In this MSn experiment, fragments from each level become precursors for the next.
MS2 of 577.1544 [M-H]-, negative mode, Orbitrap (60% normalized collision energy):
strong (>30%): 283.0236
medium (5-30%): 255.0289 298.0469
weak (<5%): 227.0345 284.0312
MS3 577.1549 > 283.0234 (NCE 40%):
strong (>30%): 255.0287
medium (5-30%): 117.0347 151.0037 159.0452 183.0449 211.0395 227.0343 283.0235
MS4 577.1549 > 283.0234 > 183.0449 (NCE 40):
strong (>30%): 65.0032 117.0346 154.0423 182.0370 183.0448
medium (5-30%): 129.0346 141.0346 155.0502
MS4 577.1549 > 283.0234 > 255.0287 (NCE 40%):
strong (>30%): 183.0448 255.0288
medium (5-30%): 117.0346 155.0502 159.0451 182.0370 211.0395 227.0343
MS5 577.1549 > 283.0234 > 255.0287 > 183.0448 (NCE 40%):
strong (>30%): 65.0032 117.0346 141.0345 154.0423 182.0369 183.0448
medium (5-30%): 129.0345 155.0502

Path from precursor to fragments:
C27H29O14- -(C12H22O8)-> C15H7O6- -(CO)-> C14H7O5-
{"formula": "C27H30O14", "class": "Flavonoids / Flavonoid glycosides", "smiles": "COc1cc(O)c2c(=O)c(OC3OC(CO)C(O)C3OC3OC(C)C(O)C(O)C3O)c(-c3ccc(O)cc3)oc2c1"}
